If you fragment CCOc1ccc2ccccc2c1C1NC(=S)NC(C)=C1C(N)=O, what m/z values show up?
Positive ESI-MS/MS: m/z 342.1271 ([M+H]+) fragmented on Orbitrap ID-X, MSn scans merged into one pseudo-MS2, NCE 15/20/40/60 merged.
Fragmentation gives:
major (over 30%): m/z 153.0116 [C6H5N2OS+], 170.0382 [C6H8N3OS+], 221.0598 [C15H9O2+], 266.1176 [C17H16NO2+]
moderate (5 to 30%): m/z 42.0338 [C2H4N+], 82.9949 [C4H3S+], 84.0555, 110.9899 [C5H3OS+], 111.9851 [C4H2NOS+], 125.0167 [C5H5N2S+], 165.0698 [C13H9+], 193.0648, 200.1069 [C13H14NO+], 238.0864 [C15H12NO2+], 283.1444 [C17H19N2O2+], 342.1269 [C18H20N3O2S+]
